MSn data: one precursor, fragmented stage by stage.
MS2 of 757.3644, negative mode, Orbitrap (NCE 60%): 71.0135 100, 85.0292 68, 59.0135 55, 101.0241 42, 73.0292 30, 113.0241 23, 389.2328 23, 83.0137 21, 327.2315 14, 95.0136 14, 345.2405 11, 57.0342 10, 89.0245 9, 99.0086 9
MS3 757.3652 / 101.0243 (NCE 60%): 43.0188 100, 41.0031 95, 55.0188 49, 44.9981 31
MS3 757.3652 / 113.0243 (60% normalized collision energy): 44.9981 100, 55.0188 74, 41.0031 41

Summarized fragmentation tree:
C37H57O16-, minus C33H52O13 gives C4H5O3-
C37H57O16-, minus C32H52O13 gives C5H5O3-
1. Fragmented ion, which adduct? [M+HCOO]-
2. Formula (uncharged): C36H56O14
3. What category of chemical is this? Steroids and steroid derivatives / Steroid lactones
4. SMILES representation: COC1C(O)C(C)OC(OC2C(CO)OC(OC3CC(O)C4(C)C(CCC5C4CCC4(C)C(C6=CC(=O)OC6)CCC54O)C3)C(O)C2O)C1O
